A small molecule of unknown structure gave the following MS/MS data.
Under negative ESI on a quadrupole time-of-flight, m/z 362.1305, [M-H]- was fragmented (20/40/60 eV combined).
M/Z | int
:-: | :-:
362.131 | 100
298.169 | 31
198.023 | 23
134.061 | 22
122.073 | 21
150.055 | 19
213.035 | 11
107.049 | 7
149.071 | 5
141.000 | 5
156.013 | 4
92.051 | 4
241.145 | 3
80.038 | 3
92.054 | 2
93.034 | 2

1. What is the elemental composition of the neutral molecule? C16H21N5O3S
2. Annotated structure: CNC(=O)c1ccc(S(=O)(=O)N2CCN(C)C(c3ncc[nH]3)C2)cc1
